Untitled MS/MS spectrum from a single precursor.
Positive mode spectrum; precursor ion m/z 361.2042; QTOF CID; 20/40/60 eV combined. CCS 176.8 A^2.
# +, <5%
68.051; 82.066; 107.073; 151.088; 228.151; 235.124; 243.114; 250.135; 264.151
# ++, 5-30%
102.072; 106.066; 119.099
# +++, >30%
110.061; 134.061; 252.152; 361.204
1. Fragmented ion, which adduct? [M+H]+
2. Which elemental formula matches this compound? C19H25FN4O2
3. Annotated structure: Cc1ccc(CC(=O)NCC2CC(F)CN2Cc2c(C)noc2C)cn1
